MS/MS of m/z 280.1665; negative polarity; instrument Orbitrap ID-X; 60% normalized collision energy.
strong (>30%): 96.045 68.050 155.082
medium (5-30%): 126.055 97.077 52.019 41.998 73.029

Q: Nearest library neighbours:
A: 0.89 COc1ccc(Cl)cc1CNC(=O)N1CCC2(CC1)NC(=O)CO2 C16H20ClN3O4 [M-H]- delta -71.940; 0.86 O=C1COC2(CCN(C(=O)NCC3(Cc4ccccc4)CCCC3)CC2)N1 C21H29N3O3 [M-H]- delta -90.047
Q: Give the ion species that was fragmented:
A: [M-H]-
Q: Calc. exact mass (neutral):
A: 281.1739
Q: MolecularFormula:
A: C14H23N3O3
Q: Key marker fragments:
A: 41.998 = cyanate
Q: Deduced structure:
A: O=C1COC2(CCN(C(=O)NC3CCCCC3)CC2)N1
Q: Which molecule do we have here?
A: N-cyclohexyl-3-oxo-1-oxa-4,8-diazaspiro[4.5]decane-8-carboxamide
